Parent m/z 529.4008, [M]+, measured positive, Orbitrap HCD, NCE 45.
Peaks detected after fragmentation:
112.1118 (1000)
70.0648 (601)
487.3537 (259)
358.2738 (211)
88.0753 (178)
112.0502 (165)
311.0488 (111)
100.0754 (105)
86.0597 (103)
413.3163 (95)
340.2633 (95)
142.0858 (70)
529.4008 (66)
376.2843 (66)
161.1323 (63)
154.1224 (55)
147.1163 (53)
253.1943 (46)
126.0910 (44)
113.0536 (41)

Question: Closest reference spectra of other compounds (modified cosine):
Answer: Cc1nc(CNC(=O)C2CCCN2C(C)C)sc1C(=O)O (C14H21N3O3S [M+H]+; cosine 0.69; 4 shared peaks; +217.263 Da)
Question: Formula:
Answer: C32H53N2O4+
Question: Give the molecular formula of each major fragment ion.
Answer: 487.3537 C29H47N2O4+; 413.3163 C26H41N2O2+; 358.2738 C23H36NO2+; 112.1118 C7H14N+; 100.0754 C5H10NO+; 88.0753 C4H10NO+; 86.0597 C4H8NO+; 70.0648 C4H8N+
Question: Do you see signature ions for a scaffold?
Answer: 100.0754 = methylene-morpholinium; 70.0648 = pyrrolinium (proline/pyrrolidine immonium)
Question: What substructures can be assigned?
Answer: ester, alcohol, tertiary amine, quaternary ammonium, morpholine, pyrrolidine, steroid-type tetracycle
Question: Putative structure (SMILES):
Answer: C1CC[N+](CC=C)(C2CC3C4CCC5CC(O)C(N6CCOCC6)CC5(C)C4CCC3(C)C2OC(C)=O)C1
Question: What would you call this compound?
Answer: Rocuronium
